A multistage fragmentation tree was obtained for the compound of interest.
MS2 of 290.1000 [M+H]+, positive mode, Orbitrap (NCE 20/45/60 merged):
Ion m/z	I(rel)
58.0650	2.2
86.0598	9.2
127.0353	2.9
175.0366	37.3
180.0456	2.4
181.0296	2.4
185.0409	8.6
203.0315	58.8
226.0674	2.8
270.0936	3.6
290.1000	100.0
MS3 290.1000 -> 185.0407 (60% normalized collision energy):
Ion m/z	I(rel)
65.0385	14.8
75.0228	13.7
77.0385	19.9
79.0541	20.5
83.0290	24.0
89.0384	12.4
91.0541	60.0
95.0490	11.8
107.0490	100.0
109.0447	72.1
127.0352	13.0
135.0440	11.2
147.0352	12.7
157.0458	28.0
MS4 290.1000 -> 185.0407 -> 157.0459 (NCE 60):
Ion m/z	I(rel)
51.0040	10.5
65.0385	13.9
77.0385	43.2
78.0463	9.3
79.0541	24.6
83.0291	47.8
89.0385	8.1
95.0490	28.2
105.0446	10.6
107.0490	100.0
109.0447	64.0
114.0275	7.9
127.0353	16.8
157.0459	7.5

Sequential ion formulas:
C13H15F3NO3+ -(C4H8FNO)-> C9H7F2O2+ -(CO)-> C8H7F2O+
FORMULA: C13H14F3NO3
SMILES: O=C(O)c1ccc(CN2CCOCC2)c(C(F)(F)F)c1
